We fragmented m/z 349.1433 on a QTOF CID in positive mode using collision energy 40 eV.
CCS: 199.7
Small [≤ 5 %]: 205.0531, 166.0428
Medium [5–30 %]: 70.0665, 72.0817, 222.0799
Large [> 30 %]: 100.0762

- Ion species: [M+H]+
- What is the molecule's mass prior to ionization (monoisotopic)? 348.1353
- What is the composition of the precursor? C17H22ClN4O2+
- Major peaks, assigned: 222.0799 C11H13ClN3+, 205.0531 C11H10ClN2+, 100.0762 C5H10NO+, 72.0817 C4H10N+, 70.0665 C4H8N+
- Determine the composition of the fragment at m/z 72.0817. C4H10N+
- Anyone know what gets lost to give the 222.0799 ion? C6H9NO2
- Diagnostic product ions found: 100.0762 = methylene-morpholinium
- Formula: C17H21ClN4O2
- How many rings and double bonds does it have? 9
- Detected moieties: amide, tertiary amine, benzene ring, morpholine, pyrazole, aryl chloride
- Output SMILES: CCc1c(NC(=O)C2CN(C)CCO2)cnn1-c1cccc(Cl)c1
